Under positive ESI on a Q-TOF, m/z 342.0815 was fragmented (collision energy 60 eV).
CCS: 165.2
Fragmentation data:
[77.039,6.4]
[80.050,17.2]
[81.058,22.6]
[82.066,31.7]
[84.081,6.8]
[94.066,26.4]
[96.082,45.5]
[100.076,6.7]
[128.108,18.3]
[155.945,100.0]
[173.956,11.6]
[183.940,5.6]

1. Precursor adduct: [M+H]+
2. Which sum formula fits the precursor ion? C14H21BrN3O2+
3. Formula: C14H20BrN3O2
4. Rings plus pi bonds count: 6
5. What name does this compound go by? 3-bromo-N-{[(2S,4S)-4-methoxy-1-methylpyrrolidin-2-yl]methyl}-N-methylpyridine-2-carboxamide
6. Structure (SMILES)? COC1CC(CN(C)C(=O)c2ncccc2Br)N(C)C1
